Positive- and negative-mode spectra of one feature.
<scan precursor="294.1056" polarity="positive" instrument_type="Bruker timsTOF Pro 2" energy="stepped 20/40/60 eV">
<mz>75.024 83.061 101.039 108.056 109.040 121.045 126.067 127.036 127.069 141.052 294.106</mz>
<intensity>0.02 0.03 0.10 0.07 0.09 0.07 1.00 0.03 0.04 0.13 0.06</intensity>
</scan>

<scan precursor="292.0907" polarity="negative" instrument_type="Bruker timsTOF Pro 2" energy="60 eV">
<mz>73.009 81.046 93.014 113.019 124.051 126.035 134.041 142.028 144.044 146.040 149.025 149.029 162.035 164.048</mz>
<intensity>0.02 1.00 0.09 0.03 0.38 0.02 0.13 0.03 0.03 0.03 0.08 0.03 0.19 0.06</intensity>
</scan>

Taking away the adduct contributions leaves 293.0983 from 294.1056 as [M+H]+, 293.0980 from 292.0907 as [M-H]-.
formula	C14H13F2N3O2
fragments	from the [M-H]- precursor, 164.048 C7H6N3O2-; 134.041 C8H5FN-; 124.051 C5H6N3O-; 93.014 C6H2F-; 81.046 C4H5N2-
smiles	Cc1cc(NC(=O)CCc2cc(F)ccc2F)nc(=O)[nH]1
